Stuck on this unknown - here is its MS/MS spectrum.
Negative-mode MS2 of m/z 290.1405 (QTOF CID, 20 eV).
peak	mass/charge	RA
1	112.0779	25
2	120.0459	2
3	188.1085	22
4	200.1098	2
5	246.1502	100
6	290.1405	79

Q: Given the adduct [M-H]-, what is the neutral mass? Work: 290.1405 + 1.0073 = 291.1478 Da.
At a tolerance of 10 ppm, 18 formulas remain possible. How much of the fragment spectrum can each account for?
C16H21NO4 +2.5 ppm, 100%
C10H22N5O3P +6.0 ppm, 100%
C9H18FN7O3 +7.8 ppm, 100%
Equal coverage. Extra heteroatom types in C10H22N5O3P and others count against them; C16H21NO4 stands (+2.5 ppm, RDBE 7).
Interpretation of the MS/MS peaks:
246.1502 C15H20NO2-, loss of carbon dioxide (CO2)
188.1085 C12H14NO-, loss of C4H6O3
112.0779 C6H10NO-, loss of C10H10O3
Confirmed: C1(COCC)CCCN(C(=O)c2ccc(C(=O)O)cc2)C1 (C16H21NO4).
